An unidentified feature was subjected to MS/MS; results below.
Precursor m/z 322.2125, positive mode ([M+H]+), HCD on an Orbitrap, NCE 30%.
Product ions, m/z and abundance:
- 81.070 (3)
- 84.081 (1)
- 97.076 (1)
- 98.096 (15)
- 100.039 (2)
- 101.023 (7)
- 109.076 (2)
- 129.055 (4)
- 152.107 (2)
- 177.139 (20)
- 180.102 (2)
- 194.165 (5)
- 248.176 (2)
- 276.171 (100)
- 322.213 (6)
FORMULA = C17H27N3O3
SMILES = CCOC(=O)CCC(=O)N1CCC(Cn2nc(C)cc2C)CC1
